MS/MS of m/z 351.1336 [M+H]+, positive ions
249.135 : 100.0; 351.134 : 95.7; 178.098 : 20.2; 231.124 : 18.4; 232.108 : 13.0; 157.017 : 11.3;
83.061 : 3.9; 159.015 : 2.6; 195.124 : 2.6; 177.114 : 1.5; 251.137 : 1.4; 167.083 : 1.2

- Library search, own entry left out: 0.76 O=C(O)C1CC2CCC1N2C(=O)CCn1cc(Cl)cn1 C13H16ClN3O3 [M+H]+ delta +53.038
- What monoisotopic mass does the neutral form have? 350.1258
- Which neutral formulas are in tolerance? C17H22ClF3O2 (+0.8 ppm), C15H19ClN6O2 (+1.5 ppm), C13H20F6N2S (+3.4 ppm), C19H23ClO4 (-6.2 ppm), C9H24Cl2N6O4 (+7.8 ppm); 88 CHNOPSFCl formulas within 10 ppm
- Formula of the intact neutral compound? C15H19ClN6O2
- Compound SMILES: Cn1ccnc1C1NC(=O)CCC1NC(=O)CCn1cc(Cl)cn1
- MS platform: Bruker timsTOF Pro 2
- CE: 20 eV
- CCS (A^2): 177.6
